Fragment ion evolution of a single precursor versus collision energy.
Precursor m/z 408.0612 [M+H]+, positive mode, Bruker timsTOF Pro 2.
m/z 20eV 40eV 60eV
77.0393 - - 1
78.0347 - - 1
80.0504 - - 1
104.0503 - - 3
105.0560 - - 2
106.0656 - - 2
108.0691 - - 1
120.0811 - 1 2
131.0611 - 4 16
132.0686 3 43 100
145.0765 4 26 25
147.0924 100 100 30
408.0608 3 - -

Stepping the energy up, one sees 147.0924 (C9H11N2+) lose its lead to 132.0686 (C8H8N2+).
- Fragment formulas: 147.0924 C9H11N2+, 145.0765 C9H9N2+, 132.0686 C8H8N2+, 131.0611 C8H7N2+
- Elemental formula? C18H18ClN3O2S2
- Structure, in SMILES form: Cc1ccnc(C(NS(=O)(=O)c2c(C)sc3ccc(Cl)cc23)C2CC2)n1
